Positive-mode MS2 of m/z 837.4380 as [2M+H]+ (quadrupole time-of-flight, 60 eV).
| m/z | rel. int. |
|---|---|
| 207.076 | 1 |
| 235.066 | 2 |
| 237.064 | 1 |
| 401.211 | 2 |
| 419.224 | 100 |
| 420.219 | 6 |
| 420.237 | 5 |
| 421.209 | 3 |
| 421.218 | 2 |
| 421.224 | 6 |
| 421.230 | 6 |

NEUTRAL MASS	418.2151
FORMULA	C20H30N6O2S
SMILES	CCC1CN(C(=O)Cc2c(C)nc3nc(SC)nn3c2C)C(CC)CN1C(C)=O
